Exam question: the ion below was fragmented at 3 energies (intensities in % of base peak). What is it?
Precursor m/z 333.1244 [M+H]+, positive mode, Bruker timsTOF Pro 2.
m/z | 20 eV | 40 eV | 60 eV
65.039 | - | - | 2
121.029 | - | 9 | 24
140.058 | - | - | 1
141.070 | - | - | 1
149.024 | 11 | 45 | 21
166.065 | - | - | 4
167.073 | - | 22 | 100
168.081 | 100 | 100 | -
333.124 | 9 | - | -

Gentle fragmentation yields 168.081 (C12H10N+) as the main ion, while stronger fragmentation makes 167.073 (C12H9N+) the main ion.
1. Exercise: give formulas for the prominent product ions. 168.081 C12H10N+, 167.073 C12H9N+, 149.024 C8H5O3+, 121.029 C7H5O2+
2. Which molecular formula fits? C20H16N2O3
3. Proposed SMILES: O=C(NC(c1ccccc1)c1ccccn1)c1ccc2c(c1)OCO2
4. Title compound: N-[phenyl(pyridin-2-yl)methyl]-1,3-dioxaindane-5-carboxamide
